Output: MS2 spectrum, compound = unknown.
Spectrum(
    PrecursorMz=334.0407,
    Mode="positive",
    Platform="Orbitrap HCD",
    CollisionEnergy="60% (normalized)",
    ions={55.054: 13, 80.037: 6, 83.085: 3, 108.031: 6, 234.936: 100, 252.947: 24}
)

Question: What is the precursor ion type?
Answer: [M+H]+
Question: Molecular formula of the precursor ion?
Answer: C11H17IN3O+
Question: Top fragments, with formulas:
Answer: 234.936 C5H4IN2O+, 108.031 C5H4N2O+, 83.085 C6H11+, 80.037 C4H4N2+, 55.054 C4H7+
Question: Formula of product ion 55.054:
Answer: C4H7+
Question: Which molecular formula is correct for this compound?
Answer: C11H16IN3O
Question: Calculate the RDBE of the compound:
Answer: 5
Question: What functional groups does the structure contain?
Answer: amide, pyrazole
Question: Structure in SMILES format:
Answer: Cn1cc(I)c(C(=O)NC2CCCCC2)n1
